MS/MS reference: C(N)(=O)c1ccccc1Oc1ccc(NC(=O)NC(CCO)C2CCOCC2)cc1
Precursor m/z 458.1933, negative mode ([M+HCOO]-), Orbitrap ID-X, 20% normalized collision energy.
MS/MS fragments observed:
S (30-100%): m/z 184.0972 [C9H14NO3-]; 227.0819 [C13H11N2O2-]
M (5-30%): m/z 139.0758 [C8H11O2-]; 412.1877 [C22H26N3O5-]
W (0-5%): m/z 41.9981 [CNO-]; 140.0711 [C7H10NO2-]
